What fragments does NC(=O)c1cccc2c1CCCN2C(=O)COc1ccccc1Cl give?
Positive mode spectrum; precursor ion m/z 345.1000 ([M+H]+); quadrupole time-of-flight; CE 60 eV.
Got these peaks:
(91.055 158) C7H7+,(118.066 627) C8H8N+,(130.065 277) C9H8N+,(131.074 358) C9H9N+,(132.081 314) C9H10N+,(133.052 165),(146.060 402) C9H8NO+,(174.092 999) C11H12NO+
